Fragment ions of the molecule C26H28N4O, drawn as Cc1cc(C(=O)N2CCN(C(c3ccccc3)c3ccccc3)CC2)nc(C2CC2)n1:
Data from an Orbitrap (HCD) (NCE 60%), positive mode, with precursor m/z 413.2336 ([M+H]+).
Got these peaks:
(152.0617,0.142); (165.0697,0.170) [C13H9+]; (166.0775,0.053) [C13H10+]; (167.0853,1.000) [C13H11+]
